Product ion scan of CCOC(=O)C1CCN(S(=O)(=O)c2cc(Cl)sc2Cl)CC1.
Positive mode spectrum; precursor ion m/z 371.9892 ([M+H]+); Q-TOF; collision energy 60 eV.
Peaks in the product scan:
**major (30-100%)** 106.9458	150.9177 [C4HCl2S+]	166.9126
**moderate (5-30%)** 82.0666 [C5H8N+]	115.9494 [C4HClS+]	138.9179	214.8794 [C4HCl2O2S2+]
**minor (0-5%)** 78.9414	80.0506 [C5H6N+]	110.9140	128.0716 [C6H10NO2+]
CCS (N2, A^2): 173.1
